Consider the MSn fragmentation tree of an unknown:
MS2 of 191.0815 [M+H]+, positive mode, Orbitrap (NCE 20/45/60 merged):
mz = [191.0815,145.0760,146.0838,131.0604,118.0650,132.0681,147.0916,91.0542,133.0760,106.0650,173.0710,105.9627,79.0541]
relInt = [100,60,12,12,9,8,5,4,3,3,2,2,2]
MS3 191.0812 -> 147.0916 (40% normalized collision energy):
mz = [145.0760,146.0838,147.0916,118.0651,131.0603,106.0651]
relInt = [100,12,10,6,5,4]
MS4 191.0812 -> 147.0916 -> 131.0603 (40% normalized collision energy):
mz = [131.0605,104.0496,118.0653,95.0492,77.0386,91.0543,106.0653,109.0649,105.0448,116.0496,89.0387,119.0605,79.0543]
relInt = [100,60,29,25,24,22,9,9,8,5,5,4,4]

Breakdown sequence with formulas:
C10H11N2O2+ -(CO2)-> C9H11N2+ -(CH4)-> C8H7N2+
Question: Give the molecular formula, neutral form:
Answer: C10H10N2O2
Question: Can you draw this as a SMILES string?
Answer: Cc1ccc2ncn(CC(=O)O)c2c1
